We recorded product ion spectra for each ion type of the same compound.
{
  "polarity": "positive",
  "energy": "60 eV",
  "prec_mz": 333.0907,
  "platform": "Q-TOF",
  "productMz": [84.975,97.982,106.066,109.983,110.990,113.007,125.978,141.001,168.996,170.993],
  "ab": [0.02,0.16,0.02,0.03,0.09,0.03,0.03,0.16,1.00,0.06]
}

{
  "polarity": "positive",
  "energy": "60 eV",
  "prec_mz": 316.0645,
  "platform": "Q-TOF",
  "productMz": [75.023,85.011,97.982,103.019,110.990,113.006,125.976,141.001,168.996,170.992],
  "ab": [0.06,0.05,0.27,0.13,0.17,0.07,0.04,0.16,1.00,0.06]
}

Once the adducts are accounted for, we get 332.0834 from 333.0907 as [M+H]+; 332.0838 from 316.0645 as [M+H-NH3]+.
What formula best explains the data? C16H16N2O4S. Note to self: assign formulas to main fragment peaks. from the [M+H-NH3]+ precursor, 168.996 C7H5O3S+; 141.001 C6H5O2S+; 110.990 C5H3OS+; 103.019 C7H3O+; 97.982 C4H2OS+. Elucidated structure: COC(=O)c1ccc(C(=O)N(CCC(N)=O)c2ccccc2)s1.
